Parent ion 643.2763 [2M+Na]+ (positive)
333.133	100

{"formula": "C17H18N4O2", "fragments": "333.133 C17H18N4NaO2+", "instrument": "Bruker timsTOF Pro 2", "collision_energy": "20/40/60 eV combined", "ccs": "262.2"}
